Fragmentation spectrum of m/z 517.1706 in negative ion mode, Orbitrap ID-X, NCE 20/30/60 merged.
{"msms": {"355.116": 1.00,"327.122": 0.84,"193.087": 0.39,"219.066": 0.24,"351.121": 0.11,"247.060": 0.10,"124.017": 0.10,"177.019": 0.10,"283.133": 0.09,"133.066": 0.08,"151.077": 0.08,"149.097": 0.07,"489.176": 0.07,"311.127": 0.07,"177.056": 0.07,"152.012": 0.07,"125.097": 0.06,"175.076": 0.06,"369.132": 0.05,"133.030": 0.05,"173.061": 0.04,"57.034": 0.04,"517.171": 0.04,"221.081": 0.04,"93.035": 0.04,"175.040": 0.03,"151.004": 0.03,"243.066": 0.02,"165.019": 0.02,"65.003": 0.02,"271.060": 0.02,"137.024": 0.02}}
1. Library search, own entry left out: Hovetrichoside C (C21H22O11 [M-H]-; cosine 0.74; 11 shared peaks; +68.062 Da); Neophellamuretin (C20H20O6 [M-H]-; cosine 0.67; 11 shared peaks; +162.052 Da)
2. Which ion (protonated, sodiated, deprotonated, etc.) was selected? [M-H]-
3. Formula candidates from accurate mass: C12H33ClF2N10O4S2 (-1.1 ppm), C26H30O11 (-1.8 ppm), C21H27N8O6P (-2.4 ppm), C25H34ClF3N2S2 (-4.9 ppm); 225 CHNOPSFCl formulas within 5 ppm
4. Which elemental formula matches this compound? C26H30O11
5. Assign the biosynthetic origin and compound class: Shikimates and Phenylpropanoids / Flavonoids
6. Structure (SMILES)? Oc1cc(OC2OC(CO)C(O)C(O)C2O)c(CC=C(C)C)c2c1C(=O)C(O)C(c1ccc(O)cc1)O2
7. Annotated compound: Phellamurin
